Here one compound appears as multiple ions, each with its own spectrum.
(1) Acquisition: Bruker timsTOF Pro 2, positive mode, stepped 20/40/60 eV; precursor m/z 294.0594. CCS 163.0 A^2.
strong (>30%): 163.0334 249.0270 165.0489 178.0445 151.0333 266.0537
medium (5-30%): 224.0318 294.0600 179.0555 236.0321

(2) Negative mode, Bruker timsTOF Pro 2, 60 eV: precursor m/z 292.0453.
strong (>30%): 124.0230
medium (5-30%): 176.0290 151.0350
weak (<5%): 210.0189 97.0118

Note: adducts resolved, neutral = 293.0521 from 294.0594 as [M+H]+, 293.0526 from 292.0453 as [M-H]-.
1. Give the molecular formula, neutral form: C10H11N7S2
2. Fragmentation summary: from the [M+H]+ precursor, 224.0318 C9H10N3S2+, 178.0445 C8H8N3S+, 165.0489 C8H9N2S+, 163.0334 C8H7N2S+
3. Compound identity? 5,6-dimethyl-2-{[(1H-1,2,3,4-tetrazol-5-yl)methyl]sulfanyl}thieno[2,3-d]pyrimidin-4-amine
4. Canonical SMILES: Cc1sc2nc(SCc3nnn[nH]3)nc(N)c2c1C
